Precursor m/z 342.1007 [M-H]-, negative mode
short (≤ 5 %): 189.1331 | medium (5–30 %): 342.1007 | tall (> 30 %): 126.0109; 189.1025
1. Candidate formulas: C10H19ClF5N3O2 (-1.8 ppm), C13H23F2NO3S2 (-2.2 ppm), C18H18ClN3O2 (-2.3 ppm), C13H15F2N5O4 (-3.6 ppm), C12H23Cl2N3O4 (+4.1 ppm); 35 CHNOPSFCl formulas within 5 ppm
2. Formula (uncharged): C18H18ClN3O2
3. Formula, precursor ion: C18H17ClN3O2-
4. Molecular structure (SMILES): O=C(Nc1ccc(C(=O)N2CCCC2)cc1)Nc1cccc(Cl)c1
5. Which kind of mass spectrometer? Orbitrap ID-X
6. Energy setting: NCE 15%
